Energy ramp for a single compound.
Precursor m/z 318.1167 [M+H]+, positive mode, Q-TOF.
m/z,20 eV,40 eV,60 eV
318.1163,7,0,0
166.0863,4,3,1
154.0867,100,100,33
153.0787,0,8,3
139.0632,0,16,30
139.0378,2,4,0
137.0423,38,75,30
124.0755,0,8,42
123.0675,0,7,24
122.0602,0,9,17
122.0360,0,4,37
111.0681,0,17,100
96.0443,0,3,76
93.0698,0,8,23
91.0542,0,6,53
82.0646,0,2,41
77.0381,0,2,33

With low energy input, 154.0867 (C8H12NO2+) is the prominent product ion; with high energy input, 111.0681 (C6H9NO+) is.
Q: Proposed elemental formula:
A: C17H19NO3S
Q: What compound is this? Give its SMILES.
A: c1(NC(=O)CSc2ccc(C)cc2)cc(OC)cc(OC)c1
